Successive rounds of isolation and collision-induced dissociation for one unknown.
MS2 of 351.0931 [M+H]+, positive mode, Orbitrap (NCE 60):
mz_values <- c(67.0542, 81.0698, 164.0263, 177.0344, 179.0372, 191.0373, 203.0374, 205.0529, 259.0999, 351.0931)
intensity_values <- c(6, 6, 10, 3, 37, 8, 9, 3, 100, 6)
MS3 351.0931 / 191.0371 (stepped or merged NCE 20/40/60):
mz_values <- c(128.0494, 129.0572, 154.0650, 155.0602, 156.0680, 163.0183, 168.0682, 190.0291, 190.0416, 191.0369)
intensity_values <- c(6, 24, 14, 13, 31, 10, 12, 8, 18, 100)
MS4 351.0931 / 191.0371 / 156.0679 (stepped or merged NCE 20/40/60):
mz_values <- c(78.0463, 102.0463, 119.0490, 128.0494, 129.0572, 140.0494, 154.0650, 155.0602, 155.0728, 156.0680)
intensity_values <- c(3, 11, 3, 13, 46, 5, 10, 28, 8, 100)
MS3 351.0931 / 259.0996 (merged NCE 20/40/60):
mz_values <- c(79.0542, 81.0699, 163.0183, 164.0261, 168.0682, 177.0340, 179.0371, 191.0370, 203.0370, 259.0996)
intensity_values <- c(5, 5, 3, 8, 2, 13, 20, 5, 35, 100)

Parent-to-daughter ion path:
C17H20ClN2O2S+, minus C7H12O2S gives C10H8ClN2+, minus Cl gives C10H8N2+
C17H20ClN2O2S+, minus C2H4O2S gives C15H16ClN2+
Question: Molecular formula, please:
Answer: C17H19ClN2O2S
Question: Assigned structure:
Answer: O=S1(=O)CCC2(CCCN(c3ccnc4cc(Cl)ccc34)C2)C1
